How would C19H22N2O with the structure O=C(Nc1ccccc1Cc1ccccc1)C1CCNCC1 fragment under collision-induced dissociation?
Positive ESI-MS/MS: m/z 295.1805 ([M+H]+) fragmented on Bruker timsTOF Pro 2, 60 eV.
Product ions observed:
30-100%: 77.0387 [C6H5+]	84.0810 [C5H10N+]	93.0573 [C6H7N+]	94.0652 [C6H8N+]	112.0762 [C6H10NO+] | 5-30%: 67.0543 [C5H7+]	68.0500 [C4H6N+]	78.0337 [C5H4N+]	82.0655 [C5H8N+]	84.0446 [C4H6NO+]	91.0544 [C7H7+]	106.0651 [C7H8N+]
